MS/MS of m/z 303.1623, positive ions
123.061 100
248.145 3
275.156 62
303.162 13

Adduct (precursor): [M+H]+. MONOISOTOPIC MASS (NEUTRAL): 302.1543. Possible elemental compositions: C16H19FN4O (+2.4 ppm), C16H27FS2 (+4.0 ppm), C10H21F3N4O3 (-5.1 ppm), C11H22N6O2S (+8.4 ppm); 23 CHNOPSFCl formulas within 10 ppm. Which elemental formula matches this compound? C16H19FN4O. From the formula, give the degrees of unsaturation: 9. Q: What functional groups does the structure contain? amide; benzene ring; aryl fluoride. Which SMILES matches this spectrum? Cc1cc(CN(C)C(=O)C2CCc3[nH]nnc3C2)ccc1F. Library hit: N-[(4-fluoro-3-methylphenyl)methyl]-N-methyl-4,5,6,7-tetrahydro-1H-1,2,3-benzotriazole-5-carboxamide. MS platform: Bruker timsTOF Pro 2. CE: 20 eV. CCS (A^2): 175.6.
